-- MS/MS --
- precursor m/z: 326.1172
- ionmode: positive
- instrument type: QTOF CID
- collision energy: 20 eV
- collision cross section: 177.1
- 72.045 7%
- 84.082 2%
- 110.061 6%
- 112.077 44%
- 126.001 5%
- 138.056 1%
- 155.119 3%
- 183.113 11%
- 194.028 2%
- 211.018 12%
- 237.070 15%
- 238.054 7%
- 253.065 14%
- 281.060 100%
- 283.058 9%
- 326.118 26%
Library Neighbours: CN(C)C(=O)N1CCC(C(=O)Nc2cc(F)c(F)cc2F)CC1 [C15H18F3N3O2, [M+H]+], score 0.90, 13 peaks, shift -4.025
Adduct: [M+H]+
Candidate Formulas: C8H18F3N3O7 (+0.7 ppm), C14H19N3O4S (+0.9 ppm), C15H15N7S (-3.2 ppm), C9H19F4N3O3S (+4.9 ppm), C15H20FN3S2 (+5.1 ppm); 56 CHNOPSFCl formulas within 10 ppm
Formula: C14H19N3O4S
Smiles: CN(C)C(=O)N1CCC(C(=O)Nc2cc(C(=O)O)cs2)CC1
